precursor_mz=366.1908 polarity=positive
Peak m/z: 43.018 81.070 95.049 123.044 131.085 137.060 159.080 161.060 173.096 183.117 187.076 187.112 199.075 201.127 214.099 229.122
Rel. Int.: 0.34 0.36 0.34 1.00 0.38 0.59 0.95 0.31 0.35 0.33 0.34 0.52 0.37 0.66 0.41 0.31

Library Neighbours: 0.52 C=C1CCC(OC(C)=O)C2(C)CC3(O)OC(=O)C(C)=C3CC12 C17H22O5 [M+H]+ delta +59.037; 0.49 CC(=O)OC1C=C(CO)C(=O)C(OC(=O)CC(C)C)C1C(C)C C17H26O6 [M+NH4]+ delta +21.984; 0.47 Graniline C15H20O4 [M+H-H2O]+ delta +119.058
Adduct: [M+NH4]+
Formula: C19H24O6
Fragments: 201.127 C14H17O+, 187.112 C13H15O+, 159.080 C11H11O+, 137.060 C8H9O2+, 123.044 C7H7O2+
Class: Lipids and lipid-like molecules > Prenol lipids > Sesquiterpenoids
Smiles: CC(=O)OC1CCC(C)C2(C)C(OC(C)=O)c3c(C)coc3C(=O)C12
Instrument: Orbitrap ID-X
Collision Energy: NCE 60%
